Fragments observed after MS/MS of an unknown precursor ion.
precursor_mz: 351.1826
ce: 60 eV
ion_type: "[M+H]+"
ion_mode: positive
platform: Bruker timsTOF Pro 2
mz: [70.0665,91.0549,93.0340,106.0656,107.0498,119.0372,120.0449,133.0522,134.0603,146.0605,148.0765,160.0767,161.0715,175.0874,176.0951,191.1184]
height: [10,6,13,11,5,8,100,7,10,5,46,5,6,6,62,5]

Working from [M+H]+: M = 351.1826 - 1.0073 = 350.1753 Da.
Filtering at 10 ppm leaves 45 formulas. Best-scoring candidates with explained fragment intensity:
C17H23FN4O3 -0.3 ppm, 97%
C18H27N2O3P -1.7 ppm, 97%
C20H22N4O2 +3.0 ppm, 97%
Fragment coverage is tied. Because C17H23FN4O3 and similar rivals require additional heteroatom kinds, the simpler C20H22N4O2 is chosen (+3.0 ppm; RDBE 12).
Product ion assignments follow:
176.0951 C10H12N2O+, loss of C10H11N2O
148.0765 C9H10NO+, loss of C11H13N3O
120.0449 C7H6NO+, loss of C13H17N3O
106.0656 C7H8N+, loss of C13H15N3O2
93.0340 C6H5O+, loss of C14H18N4O
Output: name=N-(2-cyanophenyl)-3-[4-(2-hydroxyphenyl)piperazin-1-yl]propanamide; formula=C20H22N4O2; smiles=N#Cc1ccccc1NC(=O)CCN1CCN(c2ccccc2O)CC1
